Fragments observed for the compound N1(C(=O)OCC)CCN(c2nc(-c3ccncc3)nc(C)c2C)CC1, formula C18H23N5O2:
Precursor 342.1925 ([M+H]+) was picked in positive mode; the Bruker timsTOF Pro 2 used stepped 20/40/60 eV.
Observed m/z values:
strong (>30%): 270.172 [C15H20N5+] 342.194 [C18H24N5O2+]
medium (5-30%): 186.103 [C11H12N3+] 199.100 [C11H11N4+] 200.108 213.114 [C12H13N4+] 227.130 [C13H15N4+] 314.162 [C16H20N5O2+]
weak (<5%): 105.045 [C6H5N2+] 184.088 [C11H10N3+] 185.094 211.099 [C12H11N4+] 255.149 296.151 [C16H18N5O+]
